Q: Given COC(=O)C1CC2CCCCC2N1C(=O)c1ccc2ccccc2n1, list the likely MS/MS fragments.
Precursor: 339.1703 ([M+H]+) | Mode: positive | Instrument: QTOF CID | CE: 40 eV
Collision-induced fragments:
128.051 100
156.045 14
279.150 10
79.055 5
107.086 4
199.087 4
261.139 3
173.071 3
Collision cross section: 179.6
